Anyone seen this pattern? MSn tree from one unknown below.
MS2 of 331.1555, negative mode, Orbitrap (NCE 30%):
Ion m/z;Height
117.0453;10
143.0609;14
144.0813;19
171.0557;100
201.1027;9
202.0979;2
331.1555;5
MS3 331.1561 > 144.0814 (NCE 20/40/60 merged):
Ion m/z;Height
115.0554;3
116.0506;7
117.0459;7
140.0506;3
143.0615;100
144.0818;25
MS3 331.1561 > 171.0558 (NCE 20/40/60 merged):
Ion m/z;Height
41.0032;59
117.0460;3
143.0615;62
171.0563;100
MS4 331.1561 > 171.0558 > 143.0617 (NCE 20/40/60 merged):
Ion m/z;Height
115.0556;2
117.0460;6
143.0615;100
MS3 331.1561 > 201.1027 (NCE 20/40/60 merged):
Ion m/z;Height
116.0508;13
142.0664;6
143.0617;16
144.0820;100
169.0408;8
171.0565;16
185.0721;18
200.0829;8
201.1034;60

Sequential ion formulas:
C20H19N4O- -(C10H9N3O)-> C10H10N-
C20H19N4O- -(C10H12N2)-> C10H7N2O- -(CO)-> C9H7N2-
C20H19N4O- -(C8H6N2)-> C12H13N2O-
Q: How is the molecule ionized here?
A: [M-H]-
Q: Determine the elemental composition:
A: C20H20N4O
Q: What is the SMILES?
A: CC(c1cccc(C#N)c1)N(C)C(=O)CCc1[nH]nc2ccccc12
